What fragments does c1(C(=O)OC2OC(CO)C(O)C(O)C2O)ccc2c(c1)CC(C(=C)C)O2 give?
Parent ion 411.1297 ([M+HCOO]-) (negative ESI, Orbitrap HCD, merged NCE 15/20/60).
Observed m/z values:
* 203.071;100
* 44.998;82
* 207.050;18
* 159.081;15
* 365.122;13
* 411.128;7
* 217.087;2
